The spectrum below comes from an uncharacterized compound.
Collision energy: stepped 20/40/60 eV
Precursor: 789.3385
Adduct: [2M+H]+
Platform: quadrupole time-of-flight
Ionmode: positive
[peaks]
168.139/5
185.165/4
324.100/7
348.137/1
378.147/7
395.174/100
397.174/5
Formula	C20H27ClN2O4
Rdbe	8
Groups	amide; primary amine; benzene ring; piperidine; aryl chloride
Smiles	NC1CCOC(C2CCN(C(=O)Cc3cc(Cl)c4c(c3)OCCO4)CC2)C1
